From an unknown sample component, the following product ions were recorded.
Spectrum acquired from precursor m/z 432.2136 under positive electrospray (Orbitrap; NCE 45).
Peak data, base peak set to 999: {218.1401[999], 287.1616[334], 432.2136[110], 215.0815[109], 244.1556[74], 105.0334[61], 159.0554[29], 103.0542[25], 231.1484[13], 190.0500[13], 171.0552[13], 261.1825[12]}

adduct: [M+H]+
neutral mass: 431.2070
precursor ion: C23H26N7O2+
fragments: 287.1616 C14H19N6O+; 244.1556 C13H18N5+; 218.1401 C11H16N5+; 215.0815 C12H11N2O2+
formula: C23H25N7O2
rdbe: 15
groups: amide, aniline nitrogen, benzene ring, pyrazole, pyrimidine
smiles: O=C(NCCn1ncc2c(N3CCCCCC3)ncnc21)c1cc(-c2ccccc2)on1
